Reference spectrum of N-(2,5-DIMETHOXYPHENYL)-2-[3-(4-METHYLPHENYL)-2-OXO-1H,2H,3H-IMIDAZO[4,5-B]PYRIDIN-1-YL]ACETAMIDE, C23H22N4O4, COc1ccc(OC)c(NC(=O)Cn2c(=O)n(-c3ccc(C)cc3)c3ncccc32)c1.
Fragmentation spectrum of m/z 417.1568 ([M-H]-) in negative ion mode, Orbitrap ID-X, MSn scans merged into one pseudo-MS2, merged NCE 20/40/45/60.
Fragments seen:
mz 224.083 abund 100
mz 208.088 abund 44
mz 238.098 abund 16
mz 417.156 abund 16
mz 134.036 abund 9
mz 149.011 abund 8
mz 133.028 abund 6
mz 41.998 abund 6
mz 118.041 abund 6
mz 164.035 abund 6
mz 210.103 abund 4
